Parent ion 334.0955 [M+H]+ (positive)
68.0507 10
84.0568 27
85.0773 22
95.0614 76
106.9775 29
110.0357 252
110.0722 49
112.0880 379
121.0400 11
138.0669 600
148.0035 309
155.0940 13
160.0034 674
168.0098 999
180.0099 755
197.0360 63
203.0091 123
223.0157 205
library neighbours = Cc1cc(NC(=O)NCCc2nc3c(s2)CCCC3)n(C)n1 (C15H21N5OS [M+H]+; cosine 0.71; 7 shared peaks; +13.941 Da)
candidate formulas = C15H16N3O4P (+1.1 ppm), C12H14F3N5OS (+3.3 ppm), C9H18F3N5OS2 (-6.8 ppm); 71 CHNOPSFCl formulas within 10 ppm
formula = C12H14F3N5OS
precursor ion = C12H15F3N5OS+
fragments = 180.0099 C6H5F3NS+, 168.0098 C5H5F3NS+, 138.0669 C6H8N3O+, 112.0880 C5H10N3+, 110.0357 C4H4N3O+
rdbe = 7
smiles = CCn1cc(NC(=O)NCCc2nc(C(F)(F)F)cs2)cn1
name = 3-(1-ethyl-1H-pyrazol-4-yl)-1-{2-[4-(trifluoromethyl)-1,3-thiazol-2-yl]ethyl}urea
instrument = Bruker timsTOF Pro 2
collision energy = 40 eV
ccs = 172.8
